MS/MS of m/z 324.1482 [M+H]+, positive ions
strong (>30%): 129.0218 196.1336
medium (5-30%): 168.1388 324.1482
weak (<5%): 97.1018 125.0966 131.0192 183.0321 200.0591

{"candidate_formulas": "C13H25NO6S (+2.1 ppm), C16H22ClN3O2 (+2.7 ppm), C15H27Cl2NO2 (-3.0 ppm), C11H23Cl2N7 (+5.3 ppm), C13H23ClF5N (-9.3 ppm); 36 CHNOPSFCl formulas within 10 ppm", "formula": "C16H22ClN3O2", "fragments": "200.0591 C8H11ClN3O+; 196.1336 C11H18NO2+; 168.1388 C10H18NO+; 129.0218 C5H6ClN2+; 125.0966 C8H13O+", "groups": "amide; pyridine; aryl chloride", "name": "N-(3-chloropyridin-2-yl)-2-(2-cyclohexylacetamido)propanamide", "smiles": "CC(NC(=O)CC1CCCCC1)C(=O)Nc1ncccc1Cl", "instrument": "Bruker timsTOF Pro 2", "collision_energy": "20 eV", "ccs": "178.3"}
